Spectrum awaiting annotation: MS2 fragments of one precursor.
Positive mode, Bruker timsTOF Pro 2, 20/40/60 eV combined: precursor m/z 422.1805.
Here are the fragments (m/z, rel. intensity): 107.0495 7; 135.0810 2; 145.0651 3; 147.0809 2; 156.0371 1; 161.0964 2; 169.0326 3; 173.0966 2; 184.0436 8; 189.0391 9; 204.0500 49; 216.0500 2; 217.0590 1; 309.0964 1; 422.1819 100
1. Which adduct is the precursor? [M+H]+
2. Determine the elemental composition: C20H22F3N5O2
3. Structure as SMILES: CCOc1ccc(C2(CNc3ccc4nnc(C(F)(F)F)n4n3)CCOCC2)cc1
4. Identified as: N-{[4-(4-ethoxyphenyl)oxan-4-yl]methyl}-3-(trifluoromethyl)-[1,2,4]triazolo[4,3-b]pyridazin-6-amine
